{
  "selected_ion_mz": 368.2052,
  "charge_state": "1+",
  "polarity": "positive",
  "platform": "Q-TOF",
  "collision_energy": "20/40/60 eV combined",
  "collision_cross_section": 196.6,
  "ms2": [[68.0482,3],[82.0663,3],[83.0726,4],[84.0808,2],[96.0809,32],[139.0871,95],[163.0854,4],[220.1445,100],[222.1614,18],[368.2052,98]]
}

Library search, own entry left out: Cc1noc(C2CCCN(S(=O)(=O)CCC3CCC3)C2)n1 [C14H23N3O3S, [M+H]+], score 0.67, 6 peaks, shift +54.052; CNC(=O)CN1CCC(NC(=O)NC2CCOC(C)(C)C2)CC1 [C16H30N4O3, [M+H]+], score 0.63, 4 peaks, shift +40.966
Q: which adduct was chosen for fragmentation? [M+Na]+
Formula: C18H27N5O2
Fragment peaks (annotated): 222.1614 C12H20N3O+; 220.1445 C12H18N3O+; 139.0871 C7H11N2O+; 96.0809 C6H10N+; 83.0726 C5H9N+
Diagnostic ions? 84.0808 = tetrahydropyridinium (piperidine type)
functional_groups: tertiary amine; piperidine
Deduced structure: CC(C)(C)c1nc(CN2CCCCC2c2nnc(C3CCC3)o2)no1
